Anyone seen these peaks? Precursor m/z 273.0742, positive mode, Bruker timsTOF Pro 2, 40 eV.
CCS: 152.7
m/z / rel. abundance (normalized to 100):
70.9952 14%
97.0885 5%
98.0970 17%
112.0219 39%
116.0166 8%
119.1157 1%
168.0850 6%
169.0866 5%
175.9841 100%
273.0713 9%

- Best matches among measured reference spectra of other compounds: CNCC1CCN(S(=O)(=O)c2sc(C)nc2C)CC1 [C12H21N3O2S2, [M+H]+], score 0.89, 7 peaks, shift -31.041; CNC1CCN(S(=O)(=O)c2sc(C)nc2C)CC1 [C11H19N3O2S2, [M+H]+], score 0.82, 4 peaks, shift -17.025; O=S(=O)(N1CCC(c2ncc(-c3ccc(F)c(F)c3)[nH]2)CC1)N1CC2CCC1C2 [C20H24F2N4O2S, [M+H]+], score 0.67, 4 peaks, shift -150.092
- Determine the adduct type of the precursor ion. [M+H-NH3]+
- Formula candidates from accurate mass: C9H13F2N7S (+4.7 ppm), C11H19N3O2S2 (+5.5 ppm), C7H17ClFN5O4 (-6.4 ppm), C6H17F2N7S2 (-7.0 ppm), C8H12F5N5O (-9.4 ppm); 39 CHNOPSFCl formulas within 10 ppm
- Top-ranked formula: C11H19N3O2S2
- Degrees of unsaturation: 4
- Which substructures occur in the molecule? primary amine, sulfonamide, piperidine, thiazole
- Putative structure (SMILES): Cc1nc(C)c(S(=O)(=O)N2CCC(CN)CC2)s1
